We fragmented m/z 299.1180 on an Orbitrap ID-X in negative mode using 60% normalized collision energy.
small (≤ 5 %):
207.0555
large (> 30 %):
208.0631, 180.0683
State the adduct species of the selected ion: [M-H]-. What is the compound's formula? C20H16N2O. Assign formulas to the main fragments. 208.0631 C13H8N2O-; 180.0683 C12H8N2-. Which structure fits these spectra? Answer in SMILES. c1ccc(COc2ccc(-c3nc4ccccc4[nH]3)cc2)cc1.
